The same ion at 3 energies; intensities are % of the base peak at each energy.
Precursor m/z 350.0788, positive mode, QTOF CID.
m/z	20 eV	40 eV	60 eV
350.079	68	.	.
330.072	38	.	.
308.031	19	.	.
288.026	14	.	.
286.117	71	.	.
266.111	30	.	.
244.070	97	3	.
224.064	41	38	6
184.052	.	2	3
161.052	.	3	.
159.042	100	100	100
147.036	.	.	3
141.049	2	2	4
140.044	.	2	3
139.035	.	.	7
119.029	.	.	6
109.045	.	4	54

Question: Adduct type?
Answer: [M+H]+
Question: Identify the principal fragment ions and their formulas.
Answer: 330.072 C13H14F2N3O3S+, 288.026 C10H8F2N3O3S+, 159.042 C8H6F3+, 109.045 C7H6F+
Question: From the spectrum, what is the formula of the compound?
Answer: C13H14F3N3O3S
Question: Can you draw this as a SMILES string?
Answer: CCCn1c(O)nnc1S(=O)(=O)Cc1cccc(C(F)(F)F)c1
